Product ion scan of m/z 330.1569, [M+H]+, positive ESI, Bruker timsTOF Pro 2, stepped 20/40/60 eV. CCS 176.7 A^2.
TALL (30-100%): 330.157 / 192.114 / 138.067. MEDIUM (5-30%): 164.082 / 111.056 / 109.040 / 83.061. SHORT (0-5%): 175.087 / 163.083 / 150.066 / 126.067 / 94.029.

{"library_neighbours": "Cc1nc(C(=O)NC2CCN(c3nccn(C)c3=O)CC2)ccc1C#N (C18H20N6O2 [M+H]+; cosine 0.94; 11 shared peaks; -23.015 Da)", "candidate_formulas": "C16H19N5O3 (+2.5 ppm), C12H27NO7S (-3.6 ppm), C15H23NO7 (+6.6 ppm), C13H20F5N3O (-9.2 ppm); 41 CHNOPSFCl formulas within 10 ppm", "formula": "C16H19N5O3", "fragments": "192.114 C10H14N3O+, 164.082 C8H10N3O+, 150.066 C7H8N3O+, 138.067 C6H8N3O+, 126.067 C5H8N3O+, 111.056 C5H7N2O+, 109.040 C5H5N2O+, 83.061 C4H7N2+", "smiles": "Cn1ccnc(N2CCC(NC(=O)c3ncccc3O)CC2)c1=O"}
